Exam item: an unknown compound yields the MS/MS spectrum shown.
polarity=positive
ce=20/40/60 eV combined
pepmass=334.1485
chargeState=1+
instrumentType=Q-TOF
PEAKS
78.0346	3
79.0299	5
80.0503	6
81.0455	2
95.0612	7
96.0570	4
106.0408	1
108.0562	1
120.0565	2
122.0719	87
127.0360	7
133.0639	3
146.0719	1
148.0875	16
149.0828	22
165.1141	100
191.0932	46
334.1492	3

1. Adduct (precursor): [M+H]+
2. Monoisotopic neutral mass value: 333.1401
3. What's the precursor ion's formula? C16H18F2N5O+
4. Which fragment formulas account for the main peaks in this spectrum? 191.0932 C9H11N4O+; 148.0875 C8H10N3+; 127.0360 C7H5F2+
5. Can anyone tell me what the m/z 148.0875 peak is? C8H10N3+
6. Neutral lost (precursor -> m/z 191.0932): C7H7F2N
7. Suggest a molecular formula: C16H17F2N5O
8. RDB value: 10
9. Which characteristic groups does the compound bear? aniline nitrogen; urea; benzene ring; piperazine; pyrimidine; aryl fluoride
10. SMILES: O=C(NCc1cc(F)ccc1F)N1CCN(c2ncccn2)CC1
